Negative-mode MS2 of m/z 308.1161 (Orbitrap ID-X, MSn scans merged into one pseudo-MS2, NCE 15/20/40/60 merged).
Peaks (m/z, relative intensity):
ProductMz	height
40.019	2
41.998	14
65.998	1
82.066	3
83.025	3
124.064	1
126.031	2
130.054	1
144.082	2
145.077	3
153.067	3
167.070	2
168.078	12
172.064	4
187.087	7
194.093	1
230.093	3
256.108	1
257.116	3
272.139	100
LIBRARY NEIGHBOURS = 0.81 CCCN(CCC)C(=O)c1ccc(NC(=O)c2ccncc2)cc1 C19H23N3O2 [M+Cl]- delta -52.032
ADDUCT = [M+Cl]-
FORMULA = C15H19N3O2
FRAGMENTS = 272.139 C15H18N3O2-; 168.078 C7H10N3O2-; 41.998 CNO-
NAME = Mavacamten
SMILES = CC(Nc1cc(=O)n(C(C)C)c(=O)[nH]1)c1ccccc1
